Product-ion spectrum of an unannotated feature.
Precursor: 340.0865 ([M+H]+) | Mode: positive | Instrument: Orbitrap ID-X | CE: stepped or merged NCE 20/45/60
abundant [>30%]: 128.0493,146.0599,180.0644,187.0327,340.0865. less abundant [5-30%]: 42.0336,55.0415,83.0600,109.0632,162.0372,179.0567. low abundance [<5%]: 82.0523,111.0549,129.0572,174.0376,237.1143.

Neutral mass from [M+H]+: 340.0865 - 1.0073 = 339.0792 Da.
Only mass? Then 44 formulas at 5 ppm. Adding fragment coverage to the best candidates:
C8H15ClFN9OS -0.2 ppm, 98%
C16H13N5O2S +0.7 ppm, 100%
C13H14FN5O3S -2.7 ppm, 100%
C13H11F2N5O4 +3.9 ppm, 83%
C14H18N3O3PS -4.2 ppm, 85%
Candidate C16H13N5O2S preferred (+0.7 ppm, RDBE 13); candidates such as C13H14FN5O3S achieve the same coverage only with more heteroatom kinds.
Peak-by-peak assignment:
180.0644 C7H8N4O2+, loss of C9H6NS
179.0567 C7H7N4O2+, loss of C9H7NS
162.0372 C9H8NS+, loss of C7H6N4O2
129.0572 C9H7N+, loss of C7H7N4O2S
128.0493 C9H6N+, loss of C7H8N4O2S
Explained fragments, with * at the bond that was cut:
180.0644 *c1nc2c(c(=O)[nH]c(=O)n2C)n1C
179.0567 *c1nc2c(c(=O)[nH]c(=O)n2C)n1C
162.0372 *Sc1ccc2ccccc2n1
129.0572 *c1ccc2ccccc2n1
Structure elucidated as Cn1c(Sc2ccc3ccccc3n2)nc2c1c(=O)[nH]c(=O)n2C; its formula is C16H13N5O2S.
Be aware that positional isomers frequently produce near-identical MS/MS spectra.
